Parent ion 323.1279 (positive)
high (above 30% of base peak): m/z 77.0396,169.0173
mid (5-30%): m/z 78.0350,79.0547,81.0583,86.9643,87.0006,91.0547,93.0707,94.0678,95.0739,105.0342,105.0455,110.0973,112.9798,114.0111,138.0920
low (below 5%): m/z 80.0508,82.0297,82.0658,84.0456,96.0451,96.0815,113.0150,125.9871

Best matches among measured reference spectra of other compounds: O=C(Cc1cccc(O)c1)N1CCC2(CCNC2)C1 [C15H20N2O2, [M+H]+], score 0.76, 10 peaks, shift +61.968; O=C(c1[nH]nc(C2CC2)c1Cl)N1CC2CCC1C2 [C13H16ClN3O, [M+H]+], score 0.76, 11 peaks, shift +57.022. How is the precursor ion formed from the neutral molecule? [M+H]+. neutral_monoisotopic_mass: 322.1197. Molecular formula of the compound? C15H19ClN4O2. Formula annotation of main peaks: 169.0173 C7H6ClN2O+, 91.0547 C7H7+, 77.0396 C6H5+. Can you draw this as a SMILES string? O=C1CCC(NC(=O)c2[nH]nc(C3CC3)c2Cl)C(C2CC2)N1. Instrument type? Bruker timsTOF Pro 2. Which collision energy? 60 eV. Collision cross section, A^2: 181.4.
